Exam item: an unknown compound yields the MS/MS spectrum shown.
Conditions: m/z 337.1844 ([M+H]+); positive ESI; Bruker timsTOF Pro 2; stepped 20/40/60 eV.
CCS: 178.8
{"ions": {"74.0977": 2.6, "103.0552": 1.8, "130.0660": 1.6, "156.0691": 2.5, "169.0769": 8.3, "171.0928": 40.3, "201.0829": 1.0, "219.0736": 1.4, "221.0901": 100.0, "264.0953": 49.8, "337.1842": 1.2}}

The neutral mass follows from [M+H]+ as 337.1844 - 1.0073 = 336.1771 Da.
Formula: C17H22F2N4O, +2.8 ppm, RDBE 8 (one of 29 candidates at 10 ppm).
The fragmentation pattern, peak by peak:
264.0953 C13H12F2N3O+, loss of diethylamine (C4H11N)
221.0901 C12H11F2N2+, loss of C5H12N2O
Output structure CCN(CC)C(=O)NC(Cc1nccn1C(F)F)c1ccccc1, formula C17H22F2N4O.
